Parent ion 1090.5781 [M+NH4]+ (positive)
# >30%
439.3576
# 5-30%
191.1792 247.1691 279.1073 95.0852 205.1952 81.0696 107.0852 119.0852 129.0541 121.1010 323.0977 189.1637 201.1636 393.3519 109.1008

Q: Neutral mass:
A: 1072.5454
Q: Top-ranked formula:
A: C53H84O22
Q: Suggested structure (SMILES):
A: CC1OC(OC2C(O)COC(OC3C(OC4CCC5(C)C(CCC6(C)C5CC=C5C7CC(C)(C)CCC7(C(=O)OC7OC(CO)C(O)C(O)C7O)CCC56C)C4(C)C)OC(C(=O)O)C(O)C3O)C2O)C(O)C(O)C1O
Q: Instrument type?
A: Orbitrap ID-X
Q: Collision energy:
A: stepped or merged NCE 15/20/60
